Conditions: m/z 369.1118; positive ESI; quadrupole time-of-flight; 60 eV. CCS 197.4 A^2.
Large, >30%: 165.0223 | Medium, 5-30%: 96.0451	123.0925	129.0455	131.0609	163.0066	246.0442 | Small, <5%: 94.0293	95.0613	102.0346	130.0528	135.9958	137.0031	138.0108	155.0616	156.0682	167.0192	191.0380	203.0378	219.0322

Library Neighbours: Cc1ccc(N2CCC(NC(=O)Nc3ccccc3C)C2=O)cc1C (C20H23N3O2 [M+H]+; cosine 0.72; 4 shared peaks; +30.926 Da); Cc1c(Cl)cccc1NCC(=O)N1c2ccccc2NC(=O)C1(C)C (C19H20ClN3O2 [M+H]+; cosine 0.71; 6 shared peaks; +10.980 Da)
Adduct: [M+H]+
Neutral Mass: 368.1040
Formula: C19H17ClN4O2
Precursor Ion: C19H18ClN4O2+
Fragments: 246.0442 C12H9ClN3O+, 165.0223 C8H6ClN2+, 163.0066 C8H4ClN2+, 156.0682 C10H8N2+, 131.0609 C8H7N2+, 129.0455 C8H5N2+, 123.0925 C7H11N2+, 96.0451 C5H6NO+
Smiles: CCN(C(=O)C1CC(=O)N(c2ccc(C#N)c(Cl)c2)C1)c1ccncc1
